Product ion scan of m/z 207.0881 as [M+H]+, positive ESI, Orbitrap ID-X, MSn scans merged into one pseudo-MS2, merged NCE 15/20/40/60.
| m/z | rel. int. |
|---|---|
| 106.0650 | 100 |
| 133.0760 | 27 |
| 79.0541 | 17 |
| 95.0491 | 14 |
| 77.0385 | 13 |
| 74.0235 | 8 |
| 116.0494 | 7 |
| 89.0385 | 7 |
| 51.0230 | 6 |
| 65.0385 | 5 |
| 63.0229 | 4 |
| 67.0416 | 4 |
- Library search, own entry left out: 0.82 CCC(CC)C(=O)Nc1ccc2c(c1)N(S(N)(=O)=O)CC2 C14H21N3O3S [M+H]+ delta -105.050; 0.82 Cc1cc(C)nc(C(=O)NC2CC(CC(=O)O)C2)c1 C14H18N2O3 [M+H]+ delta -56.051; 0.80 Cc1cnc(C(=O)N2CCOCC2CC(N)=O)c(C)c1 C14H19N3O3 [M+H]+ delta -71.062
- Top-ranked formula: C9H10N4O2
- Major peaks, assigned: 116.0494 C8H6N+; 89.0385 C7H5+; 79.0541 C6H7+; 77.0385 C6H5+; 74.0235 C2H4NO2+
- Proper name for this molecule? 4-Azido-L-phenylalanine
- Predicted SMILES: [N-]=[N+]=Nc1ccc(CC(N)C(=O)O)cc1
